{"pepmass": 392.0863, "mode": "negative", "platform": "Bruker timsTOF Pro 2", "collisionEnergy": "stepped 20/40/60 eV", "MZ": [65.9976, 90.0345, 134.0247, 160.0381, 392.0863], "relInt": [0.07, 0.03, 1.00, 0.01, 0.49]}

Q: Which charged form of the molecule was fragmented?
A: [M-H]-
Q: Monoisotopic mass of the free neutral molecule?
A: 393.0936
Q: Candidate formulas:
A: C18H14F3N3O4 (-0.2 ppm), C24H12FN3O2 (+5.7 ppm), C13H29ClNO4PS2 (-7.2 ppm), C19H21ClNO4P (+9.9 ppm); 166 CHNOPSFCl formulas within 10 ppm
Q: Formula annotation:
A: C18H14F3N3O4
Q: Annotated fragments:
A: 134.0247 C7H4NO2-, 65.9976 C3NO-
Q: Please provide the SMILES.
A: c1(C(F)(F)F)ccccc1NC(=O)CN(C)C(=O)c1cc(-c2ccco2)on1
